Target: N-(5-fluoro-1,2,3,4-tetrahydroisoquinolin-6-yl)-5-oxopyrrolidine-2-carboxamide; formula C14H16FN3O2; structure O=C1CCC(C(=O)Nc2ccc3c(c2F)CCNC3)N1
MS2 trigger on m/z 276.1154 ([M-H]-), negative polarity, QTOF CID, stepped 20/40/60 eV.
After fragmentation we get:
- 116.050=6 [C8H6N-]
- 136.055=14 [C8H7FN-]
- 144.045=76 [C9H6NO-]
- 160.067=7
- 163.069=8 [C9H8FN2-]
- 164.073=6
- 173.072=92 [C10H9N2O-]
- 184.065=6
- 228.114=14 [C13H14N3O-]
- 256.109=75 [C14H14N3O2-]
- 276.116=100 [C14H15FN3O2-]
CCS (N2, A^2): 180.9
